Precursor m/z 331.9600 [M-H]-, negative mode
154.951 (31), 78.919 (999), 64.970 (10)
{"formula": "C11H12BrNO4S", "rdbe": "6", "name": "3-bromo-4-(pyrrolidine-1-sulfonyl)benzoic acid", "smiles": "O=C(O)c1ccc(S(=O)(=O)N2CCCC2)c(Br)c1", "instrument": "Bruker timsTOF Pro 2", "collision_energy": "60 eV", "ccs": "165.3"}
